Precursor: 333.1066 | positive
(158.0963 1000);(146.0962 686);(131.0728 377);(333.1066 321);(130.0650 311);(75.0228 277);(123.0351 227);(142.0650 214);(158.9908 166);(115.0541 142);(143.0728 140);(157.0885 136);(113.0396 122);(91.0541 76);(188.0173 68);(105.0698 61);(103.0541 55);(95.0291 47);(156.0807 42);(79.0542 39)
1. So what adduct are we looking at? [M+H]+
2. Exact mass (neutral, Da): 332.0995
3. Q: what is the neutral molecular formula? C17H17FN2O2S
4. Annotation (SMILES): Cc1cc2cc(CNS(=O)(=O)c3ccc(F)cc3)ccc2n1C
5. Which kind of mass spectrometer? Orbitrap ID-X, MSn scans merged into one pseudo-MS2
6. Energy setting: merged NCE 20/30/40/60
